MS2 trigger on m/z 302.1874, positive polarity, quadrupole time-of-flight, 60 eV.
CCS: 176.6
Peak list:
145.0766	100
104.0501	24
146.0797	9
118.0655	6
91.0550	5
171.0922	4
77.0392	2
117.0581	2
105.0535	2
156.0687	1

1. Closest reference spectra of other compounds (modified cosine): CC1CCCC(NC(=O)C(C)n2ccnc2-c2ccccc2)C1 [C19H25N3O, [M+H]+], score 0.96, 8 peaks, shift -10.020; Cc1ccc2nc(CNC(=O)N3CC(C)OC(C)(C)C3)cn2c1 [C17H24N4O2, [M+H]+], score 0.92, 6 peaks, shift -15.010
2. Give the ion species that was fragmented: [M+H]+
3. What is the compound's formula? C17H23N3O2
4. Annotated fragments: 171.0922 C11H11N2+, 145.0766 C9H9N2+
5. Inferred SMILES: CC(C)C(O)CNC(=O)C(C)n1ccnc1-c1ccccc1
6. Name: N-(2-hydroxy-3-methylbutyl)-2-(2-phenyl-1H-imidazol-1-yl)propanamide
